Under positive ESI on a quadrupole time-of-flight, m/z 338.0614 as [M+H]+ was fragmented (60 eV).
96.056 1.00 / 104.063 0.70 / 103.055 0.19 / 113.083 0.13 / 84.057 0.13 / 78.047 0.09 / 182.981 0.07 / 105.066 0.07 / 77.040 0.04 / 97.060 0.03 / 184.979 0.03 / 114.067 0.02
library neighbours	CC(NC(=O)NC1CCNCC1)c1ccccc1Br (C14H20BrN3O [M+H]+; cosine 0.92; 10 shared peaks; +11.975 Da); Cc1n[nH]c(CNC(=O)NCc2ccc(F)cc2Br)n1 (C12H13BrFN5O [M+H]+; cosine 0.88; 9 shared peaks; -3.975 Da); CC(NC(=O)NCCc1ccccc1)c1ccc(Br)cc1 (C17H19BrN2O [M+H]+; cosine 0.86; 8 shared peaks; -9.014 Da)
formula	C13H16BrN5O
diagnostic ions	77.040 = phenyl
smiles	Cc1nc(CNC(=O)NC(C)c2ccc(Br)cc2)n[nH]1
